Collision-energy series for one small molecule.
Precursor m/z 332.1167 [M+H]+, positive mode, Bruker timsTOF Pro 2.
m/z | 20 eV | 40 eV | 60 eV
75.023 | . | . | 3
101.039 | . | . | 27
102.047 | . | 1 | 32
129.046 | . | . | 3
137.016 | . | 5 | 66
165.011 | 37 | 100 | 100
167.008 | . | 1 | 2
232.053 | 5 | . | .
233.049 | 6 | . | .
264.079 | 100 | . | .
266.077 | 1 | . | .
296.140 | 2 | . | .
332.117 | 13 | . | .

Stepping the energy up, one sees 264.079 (C14H15ClNO2+) lose its lead to 165.011 (C9H6ClO+).
Fragments	264.079 C14H15ClNO2+; 165.011 C9H6ClO+; 137.016 C8H6Cl+; 102.047 C8H6+; 101.039 C8H5+
Formula	C17H18ClN3O2
Smiles	COC1CC(c2ncc[nH]2)N(Cc2c(Cl)oc3ccccc23)C1
